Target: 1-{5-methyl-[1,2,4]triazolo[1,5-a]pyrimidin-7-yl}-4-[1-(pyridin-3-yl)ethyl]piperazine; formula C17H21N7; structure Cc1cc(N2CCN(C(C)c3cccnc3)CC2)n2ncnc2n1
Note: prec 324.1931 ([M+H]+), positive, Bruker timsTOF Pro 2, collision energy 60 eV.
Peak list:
176.0934, 32%; 164.0934, 12%
162.0780, 74%; 149.0821, 17%
148.0750, 24%; 135.0669, 20%
134.0588, 8%; 122.0590, 9%
120.0562, 8%; 109.0639, 9%
109.0513, 37%; 108.0553, 13%
106.0654, 100%; 79.0546, 13%
78.0340, 27%; 77.0388, 15%
